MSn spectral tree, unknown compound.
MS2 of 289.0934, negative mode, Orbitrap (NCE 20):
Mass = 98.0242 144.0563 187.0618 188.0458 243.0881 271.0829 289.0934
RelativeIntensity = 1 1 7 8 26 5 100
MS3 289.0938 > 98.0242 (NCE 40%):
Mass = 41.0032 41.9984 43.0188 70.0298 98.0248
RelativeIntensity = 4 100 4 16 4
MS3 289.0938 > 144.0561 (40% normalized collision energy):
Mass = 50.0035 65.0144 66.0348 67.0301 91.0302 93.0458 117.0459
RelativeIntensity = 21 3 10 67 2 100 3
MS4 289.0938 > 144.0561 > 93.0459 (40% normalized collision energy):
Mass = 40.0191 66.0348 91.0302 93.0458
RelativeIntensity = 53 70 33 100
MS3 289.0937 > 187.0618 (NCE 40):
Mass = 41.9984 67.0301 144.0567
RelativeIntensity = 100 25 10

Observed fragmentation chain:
C13H13N4O4- -(C9H9N3O2)-> C4H4NO2-
C13H13N4O4- -(C5H7NO4)-> C8H6N3- -(C3HN)-> C5H5N2-
C13H13N4O4- -(C4H6O3)-> C9H7N4O-
Q: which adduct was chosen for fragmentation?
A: [M-H]-
Q: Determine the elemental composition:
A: C13H14N4O4
Q: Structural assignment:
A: CC(O)(CNC(=O)c1ccc(-n2ccnc2)nc1)C(=O)O
